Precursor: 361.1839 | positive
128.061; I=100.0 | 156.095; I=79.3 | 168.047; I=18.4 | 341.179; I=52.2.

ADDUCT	[M+H-H2O]+
NEUTRAL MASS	378.1867
FORMULA	C19H24F2N4O2
FRAGMENTS	341.179 C19H22FN4O+, 128.061 C5H7FN3+
GROUPS	alcohol, urea, benzene ring, piperidine, pyrazole
SMILES	Cc1cccc(CC2(O)CCN(C(=O)Nc3cnn(C)c3C(F)F)CC2)c1
INSTRUMENT	Bruker timsTOF Pro 2
COLLISION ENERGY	stepped 20/40/60 eV
CCS	195.1
